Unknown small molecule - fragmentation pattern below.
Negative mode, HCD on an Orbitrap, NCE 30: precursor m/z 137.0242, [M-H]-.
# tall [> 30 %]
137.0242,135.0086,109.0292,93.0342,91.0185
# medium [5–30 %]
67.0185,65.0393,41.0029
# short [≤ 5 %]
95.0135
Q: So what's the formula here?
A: C7H6O3
Q: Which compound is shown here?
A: 2,4-DIHYDROXYBENZALDEHYDE
Q: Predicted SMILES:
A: O=Cc1ccc(O)cc1O
